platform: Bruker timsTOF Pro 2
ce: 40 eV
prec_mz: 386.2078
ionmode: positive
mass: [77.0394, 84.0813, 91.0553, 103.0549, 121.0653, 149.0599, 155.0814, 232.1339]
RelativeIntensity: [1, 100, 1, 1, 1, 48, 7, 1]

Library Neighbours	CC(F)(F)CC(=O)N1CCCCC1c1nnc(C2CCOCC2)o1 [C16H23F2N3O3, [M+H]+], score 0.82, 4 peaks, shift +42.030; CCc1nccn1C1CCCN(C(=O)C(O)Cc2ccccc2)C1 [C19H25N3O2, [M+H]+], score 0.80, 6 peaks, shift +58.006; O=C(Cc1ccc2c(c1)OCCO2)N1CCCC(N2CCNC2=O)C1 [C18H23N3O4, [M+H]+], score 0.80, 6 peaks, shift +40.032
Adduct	[M+H]+
Formula	C21H27N3O4
Precursor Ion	C21H28N3O4+
Groups	amide; phenol; benzene ring; piperidine
Smiles	CCc1ccc(O)c(C(=O)N2CCCCC2c2nnc(C3CCOCC3)o2)c1
